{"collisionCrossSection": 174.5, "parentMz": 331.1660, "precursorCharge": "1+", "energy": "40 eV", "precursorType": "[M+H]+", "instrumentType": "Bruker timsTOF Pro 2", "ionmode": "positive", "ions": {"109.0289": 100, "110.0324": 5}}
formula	C18H22N2O4
smiles	Cc1occc1C(=O)N1CC(C)N(C(=O)c2ccoc2C)CC1C
name	2,5-dimethyl-1,4-bis(2-methylfuran-3-carbonyl)piperazine
